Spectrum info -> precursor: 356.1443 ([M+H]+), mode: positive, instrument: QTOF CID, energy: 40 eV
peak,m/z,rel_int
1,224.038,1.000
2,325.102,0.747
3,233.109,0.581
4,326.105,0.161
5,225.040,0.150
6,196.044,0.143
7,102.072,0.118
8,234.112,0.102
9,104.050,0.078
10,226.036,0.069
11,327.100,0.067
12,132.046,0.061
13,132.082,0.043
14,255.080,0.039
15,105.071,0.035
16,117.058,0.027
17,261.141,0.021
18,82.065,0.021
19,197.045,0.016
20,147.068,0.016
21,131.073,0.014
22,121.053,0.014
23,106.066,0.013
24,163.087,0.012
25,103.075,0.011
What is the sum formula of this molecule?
C16H22FN3O3S
Any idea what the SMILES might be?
CNCC1CC(F)CN1C(=O)c1cccc(N2CCCS2(=O)=O)c1
